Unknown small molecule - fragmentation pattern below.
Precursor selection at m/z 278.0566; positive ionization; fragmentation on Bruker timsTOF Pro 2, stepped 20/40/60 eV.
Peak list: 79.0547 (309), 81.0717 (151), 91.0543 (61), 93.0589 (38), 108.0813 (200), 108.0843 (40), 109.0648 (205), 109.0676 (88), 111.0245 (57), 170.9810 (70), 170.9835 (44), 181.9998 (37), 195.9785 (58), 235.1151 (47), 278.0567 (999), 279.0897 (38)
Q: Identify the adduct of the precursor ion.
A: [M+H-NH3]+
Q: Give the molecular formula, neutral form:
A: C10H13F3N4OS
Q: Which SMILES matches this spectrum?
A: CC1CCC(C(N)=O)CN1c1nnc(C(F)(F)F)s1
